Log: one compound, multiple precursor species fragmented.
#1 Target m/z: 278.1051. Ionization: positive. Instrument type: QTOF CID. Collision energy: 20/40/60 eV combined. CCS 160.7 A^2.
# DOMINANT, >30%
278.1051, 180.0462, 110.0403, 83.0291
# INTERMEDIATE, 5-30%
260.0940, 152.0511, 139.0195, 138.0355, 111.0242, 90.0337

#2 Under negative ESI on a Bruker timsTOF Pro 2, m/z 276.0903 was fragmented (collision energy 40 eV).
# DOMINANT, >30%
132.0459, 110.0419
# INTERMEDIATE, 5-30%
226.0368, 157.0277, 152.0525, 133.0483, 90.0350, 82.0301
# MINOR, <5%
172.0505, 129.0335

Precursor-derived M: 277.0978 from 278.1051 as [M+H]+; 277.0976 from 276.0903 as [M-H]-.
Q: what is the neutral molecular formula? C12H12FN5O2. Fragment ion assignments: from the [M-H]- precursor, 226.0368 C10H4N5O2-, 152.0525 C8H7FNO-, 132.0459 C8H6NO-, 110.0419 C6H5FN-, 90.0350 C6H4N-. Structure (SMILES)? CC(=O)Nc1ccc(F)c(C(=O)Nc2ncnn2C)c1.
